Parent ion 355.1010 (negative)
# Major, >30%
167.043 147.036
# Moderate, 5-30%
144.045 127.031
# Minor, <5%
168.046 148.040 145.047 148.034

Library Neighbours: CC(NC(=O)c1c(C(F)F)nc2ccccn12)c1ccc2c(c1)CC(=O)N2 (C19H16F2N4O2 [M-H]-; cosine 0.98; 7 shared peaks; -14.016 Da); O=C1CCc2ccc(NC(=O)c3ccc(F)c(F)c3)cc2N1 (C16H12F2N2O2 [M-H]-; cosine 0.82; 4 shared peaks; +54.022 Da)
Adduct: [M-H]-
Formula: C18H14F2N4O2
Groups: amide; lactam; benzene ring; pyridine; imidazole
Smiles: O=C1Cc2cc(CNC(=O)c3c(C(F)F)nc4ccccn34)ccc2N1
Instrument: Bruker timsTOF Pro 2
Collision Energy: 40 eV
Ccs: 186.3
